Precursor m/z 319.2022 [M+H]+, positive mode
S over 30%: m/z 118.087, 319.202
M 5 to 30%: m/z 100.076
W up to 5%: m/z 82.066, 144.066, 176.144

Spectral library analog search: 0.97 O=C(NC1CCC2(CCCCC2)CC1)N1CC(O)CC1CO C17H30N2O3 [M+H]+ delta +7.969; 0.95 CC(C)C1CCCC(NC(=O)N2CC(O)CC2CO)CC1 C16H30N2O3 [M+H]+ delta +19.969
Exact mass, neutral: 318.1943
What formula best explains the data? C18H26N2O3
2D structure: O=C(NC1CCCC(c2ccccc2)C1)N1CC(O)CC1CO
Instrument: Bruker timsTOF Pro 2
CE: 20 eV
CCS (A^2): 183.6
